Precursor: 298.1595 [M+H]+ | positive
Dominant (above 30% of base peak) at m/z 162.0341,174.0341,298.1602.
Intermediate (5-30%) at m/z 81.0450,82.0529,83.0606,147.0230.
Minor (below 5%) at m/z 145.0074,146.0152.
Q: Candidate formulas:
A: C11H22ClF2N5 (-3.2 ppm), C14H23N3O2S (+3.8 ppm), C19H23NS (-9.7 ppm); 23 CHNOPSFCl formulas within 10 ppm
Q: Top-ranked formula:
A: C14H23N3O2S
Q: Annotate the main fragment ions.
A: 83.0606 C4H7N2+, 82.0529 C4H6N2+, 81.0450 C4H5N2+
Q: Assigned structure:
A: CC(C)C1N(S(=O)(=O)c2cn(C)cn2)CC12CCCC2
Q: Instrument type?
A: Bruker timsTOF Pro 2
Q: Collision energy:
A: stepped 20/40/60 eV
Q: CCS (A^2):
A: 171.0
